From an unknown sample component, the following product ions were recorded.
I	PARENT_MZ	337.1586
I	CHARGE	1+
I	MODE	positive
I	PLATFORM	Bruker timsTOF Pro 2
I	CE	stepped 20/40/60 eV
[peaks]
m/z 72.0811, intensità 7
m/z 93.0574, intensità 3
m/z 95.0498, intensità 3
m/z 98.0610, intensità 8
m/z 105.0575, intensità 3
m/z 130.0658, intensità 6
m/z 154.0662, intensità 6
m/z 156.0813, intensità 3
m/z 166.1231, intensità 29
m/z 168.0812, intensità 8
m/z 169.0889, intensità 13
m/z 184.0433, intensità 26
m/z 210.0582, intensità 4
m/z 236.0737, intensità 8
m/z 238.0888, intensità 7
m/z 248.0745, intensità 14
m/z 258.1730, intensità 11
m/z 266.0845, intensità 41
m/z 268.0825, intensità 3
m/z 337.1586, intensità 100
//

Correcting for [M+H]+, the parent compound comes out at 337.1586 - 1.0073 = 336.1513 Da.
For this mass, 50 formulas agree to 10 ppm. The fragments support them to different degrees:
C17H24N2O3S +1.7 ppm, 98%
C11H25N6O2PS +4.7 ppm, 91%
C10H21FN8O2S +6.3 ppm, 96%
Preferred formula C17H24N2O3S -- +1.7 ppm, RDBE 7, strongest fragment support.
MS2 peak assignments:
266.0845 C13H16NO3S+, loss of pyrrolidine (C4H9N)
258.1730 C16H22N2O+, loss of CH3O2S
248.0745 C13H14NO2S+, loss of C4H11NO
184.0433 C8H10NO2S+, loss of C9H15NO
166.1231 C10H16NO+, loss of C7H9NO2S
Note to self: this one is CS(=O)(=O)c1ccccc1N1CCC(C(=O)N2CCCC2)CC1, C17H24N2O3S.
